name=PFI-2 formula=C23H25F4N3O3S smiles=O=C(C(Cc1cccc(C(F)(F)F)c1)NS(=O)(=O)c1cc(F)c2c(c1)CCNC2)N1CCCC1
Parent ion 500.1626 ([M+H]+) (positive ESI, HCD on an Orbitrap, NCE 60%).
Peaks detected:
(55.0540 12.8%) (70.0648 7.6%) (72.0805 100.0%) (98.0597 18.1%) (103.0539 11.3%) (121.0446 5.1%) (123.0602 46.3%) (130.0650 6.5%) (133.0446 16.2%) (135.0476 35.1%) (138.0714 3.2%) (148.0556 4.5%) (149.0634 17.1%) (150.0711 45.8%) (159.0415 4.4%) (166.0662 55.1%) (168.0818 11.5%) (178.0775 18.8%) (198.0383 7.3%) (214.0335 9.4%)
